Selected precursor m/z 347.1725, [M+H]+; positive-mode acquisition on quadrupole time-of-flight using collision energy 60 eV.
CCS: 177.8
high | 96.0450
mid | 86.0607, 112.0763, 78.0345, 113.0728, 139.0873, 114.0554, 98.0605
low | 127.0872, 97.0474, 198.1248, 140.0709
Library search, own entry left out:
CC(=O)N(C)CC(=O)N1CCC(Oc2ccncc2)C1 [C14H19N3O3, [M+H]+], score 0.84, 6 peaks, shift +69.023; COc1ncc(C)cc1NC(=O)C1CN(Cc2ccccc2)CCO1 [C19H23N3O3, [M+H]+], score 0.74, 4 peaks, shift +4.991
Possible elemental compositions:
C17H22N4O4 (+3.2 ppm), C18H23FN4S (+7.2 ppm), C14H28F2O5S (+7.7 ppm); 54 CHNOPSFCl formulas within 10 ppm
Molecular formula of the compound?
C17H22N4O4
Give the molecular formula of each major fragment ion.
139.0873 C7H11N2O+; 114.0554 C5H8NO2+; 113.0728 C5H9N2O+; 112.0763 C6H10NO+; 98.0605 C5H8NO+; 96.0450 C5H6NO+; 86.0607 C4H8NO+; 78.0345 C5H4N+
Key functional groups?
amide, pyridine, morpholine
SMILES:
CC(Oc1cccnc1)C(=O)N1CCOC(c2nnc(C(C)C)o2)C1
